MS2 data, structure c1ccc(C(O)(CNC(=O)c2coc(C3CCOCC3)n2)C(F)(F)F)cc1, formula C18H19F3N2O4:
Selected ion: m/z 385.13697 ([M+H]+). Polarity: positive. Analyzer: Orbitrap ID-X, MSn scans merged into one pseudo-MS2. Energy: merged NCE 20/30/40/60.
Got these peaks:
MZ|Intensity
198.07599|100
67.05408|12
154.06832|11
150.05485|8
152.07049|7
94.06494|7
367.12606|6
385.13698|5
